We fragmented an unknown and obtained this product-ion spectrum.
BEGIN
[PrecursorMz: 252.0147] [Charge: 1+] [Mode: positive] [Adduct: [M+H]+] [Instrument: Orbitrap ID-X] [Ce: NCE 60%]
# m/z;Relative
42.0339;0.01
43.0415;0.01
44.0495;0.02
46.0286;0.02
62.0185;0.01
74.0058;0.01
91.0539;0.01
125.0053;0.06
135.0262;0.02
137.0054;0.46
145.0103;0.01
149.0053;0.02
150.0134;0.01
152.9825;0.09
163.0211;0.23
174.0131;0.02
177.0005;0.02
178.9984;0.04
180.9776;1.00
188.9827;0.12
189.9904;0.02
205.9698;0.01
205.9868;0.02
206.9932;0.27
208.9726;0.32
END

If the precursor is [M+H]+, then M = 252.0147 - 1.0073 = 251.0074 Da.
Tolerance 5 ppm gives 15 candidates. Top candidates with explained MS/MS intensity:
C11H9NO2S2 -0.2 ppm, 99%
C5H8F3NO5S -0.4 ppm, 79%
C7H5F3N3O2P +1.1 ppm, 68%
Second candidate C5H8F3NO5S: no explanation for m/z 135.0262. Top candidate C11H9NO2S2: C8H7S+.
C11H9NO2S2 was retained as the molecular formula: -0.2 ppm, RDBE 8, best fragment agreement.
Proposed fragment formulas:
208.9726 C9H5O2S2+, loss of C2H5N
206.9932 C10H7OS2+, loss of formamide (or NH3 + CO) (CH3NO)
188.9827 C10H5S2+, loss of CH5NO2
180.9776 C8H5OS2+, loss of C3H5NO
152.9825 C7H5S2+, loss of C4H5NO2
Here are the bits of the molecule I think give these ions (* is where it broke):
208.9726 *Sc1c(C(*)=O)sc2ccc(O)cc12
206.9932 *CCSc1c(*)sc2ccc(O)cc12
180.9776 *Sc1c(*)sc2ccc(O)cc12
Identified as kb NB 142-70 (C11H9NO2S2); SMILES: O=C1NCCSc2c1sc1ccc(O)cc21
